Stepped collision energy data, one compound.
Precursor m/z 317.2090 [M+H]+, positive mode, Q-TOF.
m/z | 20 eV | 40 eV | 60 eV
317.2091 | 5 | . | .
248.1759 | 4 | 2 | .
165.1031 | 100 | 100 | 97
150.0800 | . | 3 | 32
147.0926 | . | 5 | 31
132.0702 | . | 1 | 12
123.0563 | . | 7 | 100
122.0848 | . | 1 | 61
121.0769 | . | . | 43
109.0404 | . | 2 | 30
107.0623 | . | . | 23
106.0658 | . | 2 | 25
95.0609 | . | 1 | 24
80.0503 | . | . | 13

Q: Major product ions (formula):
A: 165.1031 C9H13N2O+; 147.0926 C9H11N2+; 132.0702 C8H8N2+; 122.0848 C7H10N2+; 121.0769 C7H9N2+; 109.0404 C5H5N2O+; 107.0623 C6H7N2+; 106.0658 C7H8N+
Q: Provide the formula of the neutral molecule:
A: C16H24N6O
Q: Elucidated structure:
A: Cn1cc(C(=O)N2CCCC(n3ccnn3)C2)c(C(C)(C)C)n1
